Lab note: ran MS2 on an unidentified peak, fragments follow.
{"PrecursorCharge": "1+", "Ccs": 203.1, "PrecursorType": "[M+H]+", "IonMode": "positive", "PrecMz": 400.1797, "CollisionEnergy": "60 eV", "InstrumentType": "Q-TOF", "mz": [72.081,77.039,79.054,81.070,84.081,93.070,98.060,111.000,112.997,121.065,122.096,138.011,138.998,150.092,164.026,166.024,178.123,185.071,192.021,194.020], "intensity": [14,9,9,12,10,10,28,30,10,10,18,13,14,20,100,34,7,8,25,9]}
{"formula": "C22H26ClN3O2", "smiles": "O=C(C1CC12CCN(Cc1cc(-c3ccc(Cl)cc3)no1)CC2)N1CCCC1", "name": "6-{[3-(4-chlorophenyl)-1,2-oxazol-5-yl]methyl}-1-(pyrrolidine-1-carbonyl)-6-azaspiro[2.5]octane"}
